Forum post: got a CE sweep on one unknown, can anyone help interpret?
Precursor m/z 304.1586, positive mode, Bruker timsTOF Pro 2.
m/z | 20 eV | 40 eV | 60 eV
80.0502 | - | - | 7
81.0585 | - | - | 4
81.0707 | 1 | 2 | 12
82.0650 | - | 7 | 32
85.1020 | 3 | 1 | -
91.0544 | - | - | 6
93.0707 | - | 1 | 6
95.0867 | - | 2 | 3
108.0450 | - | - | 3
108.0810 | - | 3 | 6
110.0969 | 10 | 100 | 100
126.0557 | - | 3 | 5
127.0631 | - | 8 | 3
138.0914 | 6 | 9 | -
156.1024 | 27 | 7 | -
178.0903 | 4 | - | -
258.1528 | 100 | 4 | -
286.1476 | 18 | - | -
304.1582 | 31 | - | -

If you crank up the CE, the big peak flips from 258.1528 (C13H24NO2S+) to 110.0969 (C7H12N+).
ADDUCT	[M+H]+
FORMULA	C14H25NO4S
SMILES	CC(C)(C)CCS(=O)(=O)N1CCC2(C(=O)O)CCCC12
